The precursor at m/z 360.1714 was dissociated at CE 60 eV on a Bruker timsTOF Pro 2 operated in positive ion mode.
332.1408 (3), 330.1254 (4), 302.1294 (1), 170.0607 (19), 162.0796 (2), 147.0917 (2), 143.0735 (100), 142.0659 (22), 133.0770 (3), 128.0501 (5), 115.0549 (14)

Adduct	[M+H]+
Formula	C22H21N3O2
Smiles	CCN1C(=O)CCc2cc(NC(=O)c3ccc4nc(C)ccc4c3)ccc21
